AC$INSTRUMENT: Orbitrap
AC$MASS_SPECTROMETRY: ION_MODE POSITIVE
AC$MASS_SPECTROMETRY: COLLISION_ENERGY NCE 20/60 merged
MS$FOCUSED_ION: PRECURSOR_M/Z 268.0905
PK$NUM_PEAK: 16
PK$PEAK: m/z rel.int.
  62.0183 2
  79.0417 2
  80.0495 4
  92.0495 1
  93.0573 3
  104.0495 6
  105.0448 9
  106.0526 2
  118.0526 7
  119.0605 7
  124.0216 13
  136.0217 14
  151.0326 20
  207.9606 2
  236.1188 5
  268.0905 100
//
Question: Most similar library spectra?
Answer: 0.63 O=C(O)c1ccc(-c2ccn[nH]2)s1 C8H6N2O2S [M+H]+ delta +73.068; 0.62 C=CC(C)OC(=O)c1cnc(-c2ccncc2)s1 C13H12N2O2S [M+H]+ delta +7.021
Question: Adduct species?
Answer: [M+H]+
Question: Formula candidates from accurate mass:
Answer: C15H13N3S (+0.8 ppm), C10H16F2NO3P (-1.4 ppm), C13H15FNO2P (+2.9 ppm), C7H17N5O2S2 (+3.2 ppm), C12H14FN3OS (-3.5 ppm); 11 CHNOPSFCl formulas within 5 ppm
Question: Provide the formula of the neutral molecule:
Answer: C15H13N3S
Question: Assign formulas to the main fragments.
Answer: 104.0495 C7H6N+; 80.0495 C5H6N+
Question: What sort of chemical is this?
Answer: Benzenoids > Benzene and substituted derivatives > Aniline and substituted anilines
Question: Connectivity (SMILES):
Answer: Cc1cccc(Nc2nc(-c3ccncc3)cs2)c1
